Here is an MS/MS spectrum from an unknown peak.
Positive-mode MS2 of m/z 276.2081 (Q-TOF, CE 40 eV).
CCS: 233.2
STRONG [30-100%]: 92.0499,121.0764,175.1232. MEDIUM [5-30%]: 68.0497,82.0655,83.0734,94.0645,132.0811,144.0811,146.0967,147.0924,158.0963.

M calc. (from [M+H]+): 276.2081 - 1.0073 = 275.2008 Da
Filtering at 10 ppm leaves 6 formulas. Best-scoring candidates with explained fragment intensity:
C13H26FN3O2 -0.3 ppm, 11%
C14H30NO2P -2.2 ppm, 11%
C16H25N3O +3.9 ppm, 97%
C9H22FN9 +9.5 ppm, 41%
The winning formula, C16H25N3O, shows a +3.9 ppm deviation and RDBE 6.
Which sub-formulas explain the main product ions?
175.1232 C11H15N2+, loss of C5H11NO
144.0811 C10H10N+, loss of C6H16N2O
121.0764 C7H9N2+, loss of C9H17NO
92.0499 C6H6N+, loss of C10H20N2O
83.0734 C5H9N+, loss of C11H17N2O
All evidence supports C16H25N3O with the connectivity c1ccc(CN2CCC(NCC3CCCO3)CC2)nc1.
